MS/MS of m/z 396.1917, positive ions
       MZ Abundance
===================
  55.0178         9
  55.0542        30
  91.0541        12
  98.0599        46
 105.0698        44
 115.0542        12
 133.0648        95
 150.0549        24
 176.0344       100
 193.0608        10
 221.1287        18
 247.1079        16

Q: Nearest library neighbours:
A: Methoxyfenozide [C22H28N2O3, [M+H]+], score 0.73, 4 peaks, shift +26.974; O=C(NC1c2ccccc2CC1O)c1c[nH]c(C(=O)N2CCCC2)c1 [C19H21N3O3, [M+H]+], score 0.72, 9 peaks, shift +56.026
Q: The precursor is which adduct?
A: [M+H]+
Q: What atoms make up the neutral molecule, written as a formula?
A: C22H25N3O4
Q: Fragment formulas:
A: 176.0344 C9H6NO3+; 133.0648 C9H9O+; 98.0599 C5H8NO+
Q: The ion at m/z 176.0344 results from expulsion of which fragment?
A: C13H20N2O
Q: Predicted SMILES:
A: COc1ccc(C(=O)N2CCCC2)cc1NC(=O)NC1c2ccccc2CC1O
Q: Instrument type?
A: Orbitrap ID-X
Q: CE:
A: 60% (normalized)
